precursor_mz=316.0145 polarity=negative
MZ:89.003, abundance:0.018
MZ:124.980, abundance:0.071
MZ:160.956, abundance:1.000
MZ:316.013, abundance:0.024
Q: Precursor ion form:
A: [M-H]-
Q: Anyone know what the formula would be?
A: C13H13Cl2NO4
Q: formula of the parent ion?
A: C13H12Cl2NO4-
Q: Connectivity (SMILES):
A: C1CC1C(NC(=O)COc1ccc(Cl)cc1Cl)C(=O)O
Q: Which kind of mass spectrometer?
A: Bruker timsTOF Pro 2
Q: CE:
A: stepped 20/40/60 eV
Q: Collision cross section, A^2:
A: 241.6
